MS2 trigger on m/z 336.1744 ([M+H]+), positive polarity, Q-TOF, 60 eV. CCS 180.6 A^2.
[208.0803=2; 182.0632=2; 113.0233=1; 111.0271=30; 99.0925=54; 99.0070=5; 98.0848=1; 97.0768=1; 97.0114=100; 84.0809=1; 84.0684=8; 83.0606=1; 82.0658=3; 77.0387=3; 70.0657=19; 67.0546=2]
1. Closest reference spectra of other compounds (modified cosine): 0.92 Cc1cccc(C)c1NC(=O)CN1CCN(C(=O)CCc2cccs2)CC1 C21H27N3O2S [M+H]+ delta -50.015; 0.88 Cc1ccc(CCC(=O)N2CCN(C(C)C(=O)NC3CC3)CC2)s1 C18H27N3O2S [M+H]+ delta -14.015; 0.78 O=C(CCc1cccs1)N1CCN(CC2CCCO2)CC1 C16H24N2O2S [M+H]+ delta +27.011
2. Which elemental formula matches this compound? C17H25N3O2S
3. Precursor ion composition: C17H26N3O2S+
4. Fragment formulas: 111.0271 C6H7S+, 99.0925 C5H11N2+, 97.0114 C5H5S+
5. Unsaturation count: 7
6. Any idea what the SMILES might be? O=C(CCc1ccsc1)N1CCN(CC(=O)N2CCCC2)CC1
